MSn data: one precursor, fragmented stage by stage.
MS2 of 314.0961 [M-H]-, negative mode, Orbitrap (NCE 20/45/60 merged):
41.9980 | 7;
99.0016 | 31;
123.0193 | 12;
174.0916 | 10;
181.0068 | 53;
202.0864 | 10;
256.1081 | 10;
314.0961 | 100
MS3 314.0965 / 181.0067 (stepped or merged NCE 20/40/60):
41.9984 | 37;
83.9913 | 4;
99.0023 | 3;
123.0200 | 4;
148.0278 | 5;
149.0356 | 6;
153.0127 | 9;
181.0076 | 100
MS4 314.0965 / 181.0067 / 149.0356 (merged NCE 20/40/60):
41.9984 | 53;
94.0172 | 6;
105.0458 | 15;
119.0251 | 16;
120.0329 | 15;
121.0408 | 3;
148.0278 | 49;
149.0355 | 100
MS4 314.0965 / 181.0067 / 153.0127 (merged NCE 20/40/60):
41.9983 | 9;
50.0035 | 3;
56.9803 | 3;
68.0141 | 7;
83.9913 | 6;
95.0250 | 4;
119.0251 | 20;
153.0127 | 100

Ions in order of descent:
C16H16N3O2S-, minus C9H11N gives C7H5N2O2S-, minus S gives C7H5N2O2-
C16H16N3O2S-, minus C9H11N gives C7H5N2O2S-, minus CO gives C6H5N2OS-
{"formula": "C16H17N3O2S", "smiles": "Cc1cc(C)cc(N2CC(C(=O)Nc3nccs3)CC2=O)c1", "name": "1-(3,5-dimethylphenyl)-5-oxo-N-(1,3-thiazol-2-yl)pyrrolidine-3-carboxamide"}
